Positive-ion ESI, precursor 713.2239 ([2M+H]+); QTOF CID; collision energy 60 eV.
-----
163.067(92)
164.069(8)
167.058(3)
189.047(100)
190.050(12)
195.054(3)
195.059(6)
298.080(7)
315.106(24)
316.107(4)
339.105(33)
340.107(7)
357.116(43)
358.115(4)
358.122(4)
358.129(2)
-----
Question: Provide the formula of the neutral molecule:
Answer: C18H14F2N4O2
Question: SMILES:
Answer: CC(=O)Nc1cc(NC(=O)c2cnn(-c3ccccc3F)c2)ccc1F
